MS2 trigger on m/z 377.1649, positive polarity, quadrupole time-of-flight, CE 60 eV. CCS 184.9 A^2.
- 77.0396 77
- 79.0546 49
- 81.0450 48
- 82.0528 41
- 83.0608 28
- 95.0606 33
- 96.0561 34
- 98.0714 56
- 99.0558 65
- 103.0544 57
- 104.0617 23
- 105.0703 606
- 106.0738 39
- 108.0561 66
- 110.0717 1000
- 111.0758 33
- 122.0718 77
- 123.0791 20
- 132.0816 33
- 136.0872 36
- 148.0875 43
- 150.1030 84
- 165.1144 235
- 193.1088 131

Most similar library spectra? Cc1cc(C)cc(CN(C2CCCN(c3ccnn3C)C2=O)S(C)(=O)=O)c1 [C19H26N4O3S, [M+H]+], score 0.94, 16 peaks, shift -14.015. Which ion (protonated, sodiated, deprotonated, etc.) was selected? [M+H]+. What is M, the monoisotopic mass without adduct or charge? 376.1569. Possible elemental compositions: C18H24N4O3S (+1.9 ppm), C11H24F3N6O3P (-6.2 ppm), C21H26FO3P (-7.3 ppm); 97 CHNOPSFCl formulas within 10 ppm. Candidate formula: C18H24N4O3S. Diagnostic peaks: 77.0396 = phenyl. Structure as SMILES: Cc1ccccc1CN(C1CCCN(c2ccnn2C)C1=O)S(C)(=O)=O.
